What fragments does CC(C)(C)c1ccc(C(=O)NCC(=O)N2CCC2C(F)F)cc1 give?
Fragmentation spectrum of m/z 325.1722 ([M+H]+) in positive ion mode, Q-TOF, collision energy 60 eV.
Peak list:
(77.0393 | 59) (79.0552 | 44) (90.0467 | 31) (91.0548 | 302) (93.0706 | 45) (103.0551 | 50) (105.0705 | 357) (108.0626 | 49) [C4H8F2N+] (115.0547 | 65) [C9H7+] (117.0704 | 135) [C9H9+] (118.0782 | 571) [C9H10+] (131.0502 | 23) (131.0861 | 61) (133.1019 | 148) (146.0730 | 427) [C10H10O+] (161.0968 | 1000)
CCS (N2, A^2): 255.1
